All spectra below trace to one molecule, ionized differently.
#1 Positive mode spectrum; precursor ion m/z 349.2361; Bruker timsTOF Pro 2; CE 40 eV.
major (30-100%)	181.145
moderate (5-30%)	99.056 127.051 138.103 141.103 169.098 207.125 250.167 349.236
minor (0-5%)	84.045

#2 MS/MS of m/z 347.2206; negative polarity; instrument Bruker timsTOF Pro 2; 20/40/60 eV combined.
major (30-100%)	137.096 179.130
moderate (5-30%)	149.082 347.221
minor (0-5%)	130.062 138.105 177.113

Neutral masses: 348.2288 from 349.2361 as [M+H]+, 348.2279 from 347.2206 as [M-H]-.
FORMULA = C17H28N6O2
FRAGMENTS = from the [M+H]+ precursor, 181.145 C9H17N4+; 169.098 C8H13N2O2+; 141.103 C7H13N2O+; 138.103 C7H12N3+; 99.056 C4H7N2O+
SMILES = CC(C)N1CCC(NC(=O)N2CCn3c(nnc3C(C)(C)C)C2)C1=O
